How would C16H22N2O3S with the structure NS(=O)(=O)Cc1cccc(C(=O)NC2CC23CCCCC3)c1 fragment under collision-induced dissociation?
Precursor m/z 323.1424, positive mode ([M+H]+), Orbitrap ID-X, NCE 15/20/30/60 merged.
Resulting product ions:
* m/z=67.054, I=0.30
* m/z=79.054, I=0.08
* m/z=89.038, I=0.07
* m/z=90.046, I=0.34
* m/z=106.065, I=0.10
* m/z=109.101, I=0.34
* m/z=117.070, I=0.13
* m/z=118.041, I=0.82
* m/z=134.060, I=0.36
* m/z=198.022, I=1.00
* m/z=215.049, I=0.36
* m/z=323.142, I=0.38
